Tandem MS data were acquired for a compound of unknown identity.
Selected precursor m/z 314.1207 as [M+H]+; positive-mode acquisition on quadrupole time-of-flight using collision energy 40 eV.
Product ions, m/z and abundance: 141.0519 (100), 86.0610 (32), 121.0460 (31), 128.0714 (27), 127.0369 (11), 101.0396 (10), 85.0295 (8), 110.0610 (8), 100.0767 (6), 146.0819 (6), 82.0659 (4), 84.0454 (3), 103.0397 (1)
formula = C15H17F2NO4
smiles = O=C(O)CC1CN(C(=O)CCc2cc(F)ccc2F)CCO1
name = 2-{4-[3-(2,5-difluorophenyl)propanoyl]morpholin-2-yl}acetic acid
